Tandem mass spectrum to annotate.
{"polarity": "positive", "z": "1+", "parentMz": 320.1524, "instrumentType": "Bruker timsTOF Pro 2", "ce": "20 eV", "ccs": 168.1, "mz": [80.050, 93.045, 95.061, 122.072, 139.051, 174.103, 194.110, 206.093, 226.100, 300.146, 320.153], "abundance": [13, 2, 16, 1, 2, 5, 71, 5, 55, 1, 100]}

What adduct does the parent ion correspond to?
[M+H]+
Q: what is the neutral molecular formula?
C15H18FN5O2
Any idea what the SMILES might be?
C1C(F)CC(CN(C)C(=O)c2ccon2)N1Cc1cncnc1
